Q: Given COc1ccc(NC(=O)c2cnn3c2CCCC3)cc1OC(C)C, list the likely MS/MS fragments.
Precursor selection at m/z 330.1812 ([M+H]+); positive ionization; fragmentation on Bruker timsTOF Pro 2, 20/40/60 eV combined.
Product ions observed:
strong (>30%): 288.134 [C15H18N3O3+] 149.072 [C8H9N2O+]
medium (5-30%): 330.182 [C18H24N3O3+] 123.092 [C7H11N2+] 121.040 [C6H5N2O+]
weak (<5%): 138.056 [C7H8NO2+] 121.077 [C7H9N2+] 94.066 [C6H8N+] 81.045 [C4H5N2+]
CCS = 187.5
